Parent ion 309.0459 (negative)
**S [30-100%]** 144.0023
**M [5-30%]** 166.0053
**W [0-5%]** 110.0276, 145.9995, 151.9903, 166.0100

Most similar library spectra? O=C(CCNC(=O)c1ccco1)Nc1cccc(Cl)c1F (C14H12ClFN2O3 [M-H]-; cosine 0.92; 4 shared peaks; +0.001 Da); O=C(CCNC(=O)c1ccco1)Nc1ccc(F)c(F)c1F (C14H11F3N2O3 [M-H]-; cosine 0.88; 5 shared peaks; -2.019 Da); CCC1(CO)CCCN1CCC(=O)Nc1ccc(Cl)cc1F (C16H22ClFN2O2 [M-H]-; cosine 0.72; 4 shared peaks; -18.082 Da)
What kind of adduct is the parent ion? [M-H]-
Which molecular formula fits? C14H12ClFN2O3
Annotation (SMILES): O=C(CCNC(=O)c1ccco1)Nc1ccc(Cl)cc1F
Instrument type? Bruker timsTOF Pro 2
Which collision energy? 60 eV
CCS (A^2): 168.3
